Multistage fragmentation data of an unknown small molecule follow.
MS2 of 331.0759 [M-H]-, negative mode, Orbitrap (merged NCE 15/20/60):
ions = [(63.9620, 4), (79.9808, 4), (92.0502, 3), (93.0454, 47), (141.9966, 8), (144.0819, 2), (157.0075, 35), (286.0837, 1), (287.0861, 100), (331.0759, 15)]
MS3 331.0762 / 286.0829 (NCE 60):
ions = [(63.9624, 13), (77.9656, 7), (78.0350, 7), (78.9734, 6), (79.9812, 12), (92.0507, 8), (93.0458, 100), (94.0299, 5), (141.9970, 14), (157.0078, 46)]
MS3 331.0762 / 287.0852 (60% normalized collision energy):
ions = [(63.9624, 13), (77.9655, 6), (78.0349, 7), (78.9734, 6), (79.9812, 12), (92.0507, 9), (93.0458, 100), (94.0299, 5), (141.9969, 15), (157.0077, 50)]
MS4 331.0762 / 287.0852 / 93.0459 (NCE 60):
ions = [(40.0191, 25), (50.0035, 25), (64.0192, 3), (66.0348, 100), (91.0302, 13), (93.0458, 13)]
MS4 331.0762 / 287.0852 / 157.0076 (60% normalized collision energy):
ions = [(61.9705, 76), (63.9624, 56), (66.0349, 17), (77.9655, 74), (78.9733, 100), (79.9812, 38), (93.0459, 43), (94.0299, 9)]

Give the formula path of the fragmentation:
C16H15N2O4S-, minus CO2 gives C15H15N2O2S-, minus C10H10 gives C5H5N2O2S-
1. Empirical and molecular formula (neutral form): C16H16N2O4S
2. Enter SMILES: O=S(=O)(NC1CCc2ccccc2C1)c1cccnc1C(=O)O
